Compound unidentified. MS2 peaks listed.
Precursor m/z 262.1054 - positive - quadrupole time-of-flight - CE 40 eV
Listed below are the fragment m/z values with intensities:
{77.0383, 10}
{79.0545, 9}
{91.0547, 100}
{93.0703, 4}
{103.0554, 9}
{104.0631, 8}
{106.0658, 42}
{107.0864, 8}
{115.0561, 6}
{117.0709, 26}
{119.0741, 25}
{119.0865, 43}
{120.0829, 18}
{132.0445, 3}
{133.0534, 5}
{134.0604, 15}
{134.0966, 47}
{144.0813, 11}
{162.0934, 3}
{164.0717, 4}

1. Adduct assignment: [M+H]+
2. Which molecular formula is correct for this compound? C12H14F3NO2
3. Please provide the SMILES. CCc1cccc(C)c1NC(=O)OCC(F)(F)F
